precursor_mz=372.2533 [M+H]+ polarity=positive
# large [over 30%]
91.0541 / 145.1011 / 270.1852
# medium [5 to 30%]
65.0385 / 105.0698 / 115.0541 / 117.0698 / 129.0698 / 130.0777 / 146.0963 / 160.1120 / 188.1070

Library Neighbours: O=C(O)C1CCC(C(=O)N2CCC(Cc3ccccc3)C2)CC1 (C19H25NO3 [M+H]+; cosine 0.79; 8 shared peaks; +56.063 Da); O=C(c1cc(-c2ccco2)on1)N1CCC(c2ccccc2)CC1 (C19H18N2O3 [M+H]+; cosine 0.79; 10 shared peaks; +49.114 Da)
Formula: C23H33NO3
Fragments: 270.1852 C18H24NO+, 188.1070 C12H14NO+, 145.1011 C11H13+, 117.0698 C9H9+, 91.0541 C7H7+
Diagnostic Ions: 91.0541 = benzyl/tropylium
Smiles: C1CC(C(=O)N2CCC(c3ccccc3)CC2)CCC1OCC1CCCO1
Instrument: Orbitrap ID-X, MSn scans merged into one pseudo-MS2
Collision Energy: stepped or merged NCE 20/30/40/60
